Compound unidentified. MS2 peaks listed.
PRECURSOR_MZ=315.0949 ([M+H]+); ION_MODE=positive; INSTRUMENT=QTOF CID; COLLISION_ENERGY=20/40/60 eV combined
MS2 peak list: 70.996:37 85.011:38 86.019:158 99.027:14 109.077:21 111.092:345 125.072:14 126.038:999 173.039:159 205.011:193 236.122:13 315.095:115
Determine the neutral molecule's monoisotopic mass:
314.0871
Precursor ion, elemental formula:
C12H19N4O2S2+
Q: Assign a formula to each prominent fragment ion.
205.011 C6H9N2O2S2+, 126.038 C6H8NS+, 111.092 C6H11N2+
Q: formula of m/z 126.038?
C6H8NS+
Going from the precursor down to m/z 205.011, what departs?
C6H10N2
Which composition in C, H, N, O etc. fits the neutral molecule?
C12H18N4O2S2
Unsaturation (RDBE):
6
functional_groups:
sulfonamide; pyrazole; thiazole
Tentative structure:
n1(C)nc(C)c(S(=O)(=O)NCc2nc(C)c(C)s2)c1C
Compound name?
N-[(4,5-dimethyl-1,3-thiazol-2-yl)methyl]-1,3,5-trimethyl-1H-pyrazole-4-sulfonamide
